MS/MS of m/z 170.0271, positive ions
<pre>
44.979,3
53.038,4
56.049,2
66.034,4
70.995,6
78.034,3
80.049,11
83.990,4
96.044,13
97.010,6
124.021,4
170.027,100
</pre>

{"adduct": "[M+H]+", "formula": "C7H7NO2S", "precursor_ion": "C7H8NO2S+", "fragments": "124.021 C6H6NS+; 83.990 C3H2NS+", "smiles": "C(=O)(O)c1nc2c(s1)CCC2", "instrument": "Orbitrap ID-X", "collision_energy": "merged NCE 20/60"}
